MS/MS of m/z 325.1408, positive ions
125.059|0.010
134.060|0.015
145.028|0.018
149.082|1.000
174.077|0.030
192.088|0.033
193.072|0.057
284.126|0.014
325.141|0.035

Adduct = [M+H]+
Formula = C16H16N6O2
Precursor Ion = C16H17N6O2+
Fragments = 192.088 C8H10N5O+, 174.077 C8H8N5+, 149.082 C7H9N4+
Name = N'-(3-methoxybenzylidene)-5,7-dimethyl[1,2,4]triazolo[1,5-a]pyrimidine-2-carbohydrazide
Smiles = COc1cccc(C=NNC(=O)c2nc3nc(C)cc(C)n3n2)c1
Instrument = Orbitrap ID-X
Collision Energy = NCE 30%
